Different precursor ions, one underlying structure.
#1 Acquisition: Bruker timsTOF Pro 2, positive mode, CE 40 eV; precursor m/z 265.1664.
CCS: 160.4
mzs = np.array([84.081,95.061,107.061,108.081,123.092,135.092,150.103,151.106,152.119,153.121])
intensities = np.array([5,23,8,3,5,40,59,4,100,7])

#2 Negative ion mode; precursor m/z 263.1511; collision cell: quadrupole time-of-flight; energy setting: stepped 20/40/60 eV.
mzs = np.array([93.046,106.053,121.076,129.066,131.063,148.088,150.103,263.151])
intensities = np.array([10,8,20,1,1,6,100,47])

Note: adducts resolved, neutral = 264.1591 from 265.1664 as [M+H]+; 264.1584 from 263.1511 as [M-H]-.
Formula: C13H20N4O2
Fragments: from the [M-H]- precursor, 150.103 C8H12N3-; 148.088 C8H10N3-; 121.076 C7H9N2-; 106.053 C6H6N2-; 93.046 C5H5N2-
Smiles: CC(=O)NC(C)C(=O)N1CCC(c2c[nH]cn2)CC1
